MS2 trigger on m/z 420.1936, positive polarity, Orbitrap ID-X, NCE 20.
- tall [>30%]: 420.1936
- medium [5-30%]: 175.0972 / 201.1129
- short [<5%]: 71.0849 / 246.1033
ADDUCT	[M+H]+
FORMULA	C22H22FN7O
PRECURSOR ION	C22H23FN7O+
FRAGMENTS	246.1033 C13H13FN3O+, 201.1129 C11H13N4+, 175.0972 C9H11N4+
SMILES	COc1ccc(-c2ncnc(N3CCN(c4nccn5nc(C)cc45)CC3)c2F)cc1
